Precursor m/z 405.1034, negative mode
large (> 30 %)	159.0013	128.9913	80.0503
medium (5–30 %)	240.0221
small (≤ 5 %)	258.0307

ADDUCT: [M+HCOO]-
FORMULA: C16H19ClF2N2O3
SMILES: O=C(NC1CCOC1c1ccc(Cl)c(F)c1)N1CCC(F)(CO)C1
INSTRUMENT: Bruker timsTOF Pro 2
COLLISION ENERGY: 40 eV
CCS: 190.0
